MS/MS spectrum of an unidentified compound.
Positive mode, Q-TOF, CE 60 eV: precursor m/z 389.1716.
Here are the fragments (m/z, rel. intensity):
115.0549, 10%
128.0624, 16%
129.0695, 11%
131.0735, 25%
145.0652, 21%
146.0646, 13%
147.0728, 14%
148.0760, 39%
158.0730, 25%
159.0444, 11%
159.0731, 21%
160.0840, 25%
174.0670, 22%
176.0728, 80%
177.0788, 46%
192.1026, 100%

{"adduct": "[M+H]+", "precursor_ion": "C20H25N2O6+", "fragments": "192.1026 C11H14NO2+; 177.0788 C10H11NO2+; 176.0728 C10H10NO2+; 158.0730 C11H10O+; 148.0760 C9H10NO+", "formula": "C20H24N2O6", "groups": "carboxylic acid; amide; methoxy; benzene ring", "smiles": "COc1cc2c(cc1OC)C(CC(=O)O)N(C(=O)Cc1c(C)noc1C)CC2"}
